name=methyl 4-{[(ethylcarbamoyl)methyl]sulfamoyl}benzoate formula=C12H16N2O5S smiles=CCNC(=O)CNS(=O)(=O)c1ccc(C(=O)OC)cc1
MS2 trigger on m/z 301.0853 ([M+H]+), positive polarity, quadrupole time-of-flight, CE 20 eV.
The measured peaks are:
mass/charge	norm. int.
183.012	1.00
199.006	0.57
228.033	0.44
85.076	0.28
301.086	0.23
135.045	0.20
269.060	0.20
255.080	0.19
212.038	0.16
283.074	0.12
163.050	0.10
72.044	0.04
185.008	0.04
101.071	0.03
185.026	0.03
Ion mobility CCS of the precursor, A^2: 171.2
